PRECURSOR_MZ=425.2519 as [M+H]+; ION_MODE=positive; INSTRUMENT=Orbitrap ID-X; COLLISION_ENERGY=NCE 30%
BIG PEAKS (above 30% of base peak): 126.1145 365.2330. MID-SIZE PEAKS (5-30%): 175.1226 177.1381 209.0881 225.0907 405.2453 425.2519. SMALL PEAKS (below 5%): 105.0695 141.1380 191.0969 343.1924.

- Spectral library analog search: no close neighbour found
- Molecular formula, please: C22H31F3N4O
- Main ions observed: 405.2453 C22H31F2N4O+; 365.2330 C22H29N4O+; 209.0881 C11H11F2N2+; 177.1381 C11H17N2+; 175.1226 C11H15N2+; 141.1380 C8H17N2+; 126.1145 C7H14N2+; 105.0695 C8H9+
- Molecular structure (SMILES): C1(OCC#CCN2CCN(C(C)C)CC2)CCN(c2ccc(C(F)(F)F)nc2)CC1
- Structure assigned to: 1-(propan-2-yl)-4-[4-({1-[6-(trifluoromethyl)pyridin-3-yl]piperidin-4-yl}oxy)but-2-yn-1-yl]piperazine
